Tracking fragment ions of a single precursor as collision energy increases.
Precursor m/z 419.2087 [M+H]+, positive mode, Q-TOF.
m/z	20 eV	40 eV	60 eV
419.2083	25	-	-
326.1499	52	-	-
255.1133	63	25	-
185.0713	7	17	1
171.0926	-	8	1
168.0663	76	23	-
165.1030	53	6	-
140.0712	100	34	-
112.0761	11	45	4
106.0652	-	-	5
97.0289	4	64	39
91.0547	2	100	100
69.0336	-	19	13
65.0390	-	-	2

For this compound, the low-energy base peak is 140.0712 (C7H10NO2+) and the high-energy base peak is 91.0547 (C7H7+).
{"fragments": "326.1499 C18H20N3O3+; 255.1133 C15H15N2O2+; 185.0713 C11H9N2O+; 168.0663 C8H10NO3+; 165.1030 C9H13N2O+; 140.0712 C7H10NO2+; 112.0761 C6H10NO+; 97.0289 C5H5O2+", "formula": "C24H26N4O3", "smiles": "c1cccc(Cn2cc(C3OCCC3C(=O)N(C)CC(=O)Nc3ccccc3)cn2)c1"}
